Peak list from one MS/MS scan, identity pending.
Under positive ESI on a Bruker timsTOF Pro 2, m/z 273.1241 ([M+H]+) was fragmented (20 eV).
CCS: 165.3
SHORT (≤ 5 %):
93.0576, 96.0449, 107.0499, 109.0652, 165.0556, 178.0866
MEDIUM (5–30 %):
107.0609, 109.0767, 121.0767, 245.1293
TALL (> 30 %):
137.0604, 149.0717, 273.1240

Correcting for [M+H]+, the parent compound comes out at 273.1241 - 1.0073 = 272.1168 Da.
Only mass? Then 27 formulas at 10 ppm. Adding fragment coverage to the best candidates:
C15H16N2O3 +2.7 ppm, 100%
C10H17ClN6O +5.8 ppm, 98%
C9H17N6O2P +6.5 ppm, 98%
Going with C15H16N2O3 here - most fragments fit it, +2.7 ppm off, RDBE 9.
What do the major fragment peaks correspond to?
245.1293 C14H17N2O2+, loss of carbon monoxide (CO)
178.0866 C10H12NO2+, loss of C5H5NO
149.0717 C8H9N2O+, loss of C7H8O2
137.0604 C8H9O2+, loss of C7H8N2O
121.0767 C7H9N2+, loss of C8H8O3
109.0767 C6H9N2+, loss of C9H8O3
107.0609 C6H7N2+, loss of C9H10O3
These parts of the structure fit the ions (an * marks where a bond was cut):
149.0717 *CC(=O)N(C)c1cccnc1
137.0604 *COc1cccc(OC)c1
109.0767 *N(C)c1cccnc1
107.0609 *N(C)c1cccnc1
What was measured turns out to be CN(C(=O)COc1cccc(OC)c1)c1cccnc1, i.e. C15H16N2O3.
